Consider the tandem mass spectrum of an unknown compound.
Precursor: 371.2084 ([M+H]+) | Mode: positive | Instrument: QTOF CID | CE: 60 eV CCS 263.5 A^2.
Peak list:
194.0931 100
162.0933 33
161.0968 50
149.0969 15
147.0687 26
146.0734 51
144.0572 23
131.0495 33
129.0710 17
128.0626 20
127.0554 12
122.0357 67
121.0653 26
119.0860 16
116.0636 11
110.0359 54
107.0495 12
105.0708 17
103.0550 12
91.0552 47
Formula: C20H26N4O3
Groups: methoxy, urea, benzene ring, pyrazole
Smiles: O=C(Nc1ccnn1CC1CCOC1)N1CCc2cccc(OC)c2CC1
